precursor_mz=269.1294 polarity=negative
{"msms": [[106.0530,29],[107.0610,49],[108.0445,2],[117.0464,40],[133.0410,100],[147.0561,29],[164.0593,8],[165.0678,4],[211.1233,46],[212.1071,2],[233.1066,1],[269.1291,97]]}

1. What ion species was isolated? [M-H]-
2. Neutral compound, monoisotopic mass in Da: 270.1368
3. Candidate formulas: C16H18N2O2 (-0.6 ppm), C9H23FN4S2 (+6.9 ppm), C10H20F2N2O4 (-9.0 ppm), C8H23ClN6S (-9.9 ppm); 21 CHNOPSFCl formulas within 10 ppm
4. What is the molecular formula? C16H18N2O2
5. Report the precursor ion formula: C16H17N2O2-
6. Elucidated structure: Cc1ccccc1CNc1ccccc1NC(=O)CO
7. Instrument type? Bruker timsTOF Pro 2
8. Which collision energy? stepped 20/40/60 eV
9. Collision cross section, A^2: 177.1
